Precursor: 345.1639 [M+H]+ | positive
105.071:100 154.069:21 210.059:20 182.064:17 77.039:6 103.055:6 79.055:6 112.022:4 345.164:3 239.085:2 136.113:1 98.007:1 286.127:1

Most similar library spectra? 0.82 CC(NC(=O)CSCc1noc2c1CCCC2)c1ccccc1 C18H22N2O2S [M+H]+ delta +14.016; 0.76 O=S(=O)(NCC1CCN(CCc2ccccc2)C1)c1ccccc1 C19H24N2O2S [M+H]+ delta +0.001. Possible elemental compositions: C19H24N2O2S (+2.3 ppm), C14H24F4N2OS (+6.0 ppm), C16H28N2O2S2 (-7.5 ppm); 64 CHNOPSFCl formulas within 10 ppm. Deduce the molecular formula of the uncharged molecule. C19H24N2O2S. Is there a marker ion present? 77.039 = phenyl. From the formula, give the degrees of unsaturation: 9. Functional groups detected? amide; benzene ring; thiazole. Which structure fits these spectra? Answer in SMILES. Cc1ccccc1CN(C)C(=O)Cn1c2c(sc1=O)CC(C)CC2. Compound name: N-methyl-2-(6-methyl-2-oxo-2,3,4,5,6,7-hexahydro-1,3-benzothiazol-3-yl)-N-[(2-methylphenyl)methyl]acetamide. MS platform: Bruker timsTOF Pro 2. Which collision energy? 20/40/60 eV combined. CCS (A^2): 177.4.
